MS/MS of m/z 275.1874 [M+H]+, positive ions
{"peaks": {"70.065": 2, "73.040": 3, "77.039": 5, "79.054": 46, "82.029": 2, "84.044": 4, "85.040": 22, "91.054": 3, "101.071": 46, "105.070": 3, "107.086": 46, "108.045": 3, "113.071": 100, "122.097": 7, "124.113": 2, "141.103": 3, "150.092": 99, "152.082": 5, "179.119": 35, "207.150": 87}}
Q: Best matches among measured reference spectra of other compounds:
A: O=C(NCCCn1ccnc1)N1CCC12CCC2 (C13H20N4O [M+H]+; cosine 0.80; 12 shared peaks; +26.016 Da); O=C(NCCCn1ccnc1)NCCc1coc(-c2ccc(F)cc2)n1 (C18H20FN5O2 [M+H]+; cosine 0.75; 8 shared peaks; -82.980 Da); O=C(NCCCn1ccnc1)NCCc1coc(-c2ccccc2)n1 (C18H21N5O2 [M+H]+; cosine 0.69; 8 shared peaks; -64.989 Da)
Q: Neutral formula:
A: C15H22N4O
Q: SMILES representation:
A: O=C(NCCCn1ccnc1)N1CC2C3CCC(C3)C21
Q: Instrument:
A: Bruker timsTOF Pro 2
Q: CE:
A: 40 eV
Q: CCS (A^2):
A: 170.6
